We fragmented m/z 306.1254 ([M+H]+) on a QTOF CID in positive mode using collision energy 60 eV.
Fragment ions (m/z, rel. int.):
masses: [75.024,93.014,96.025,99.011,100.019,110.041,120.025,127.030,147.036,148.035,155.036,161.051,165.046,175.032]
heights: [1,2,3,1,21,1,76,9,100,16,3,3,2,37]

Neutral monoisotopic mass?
305.1176
Product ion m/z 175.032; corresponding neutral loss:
C6H13NO2
What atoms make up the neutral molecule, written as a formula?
C15H16FN3O3
Unsaturation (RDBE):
9
Anyone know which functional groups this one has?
amide; alcohol; methoxy; benzene ring; pyrrolidine; aryl fluoride
Please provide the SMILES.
COC1CC(CO)N(C(=O)c2cc3nccnc3cc2F)C1
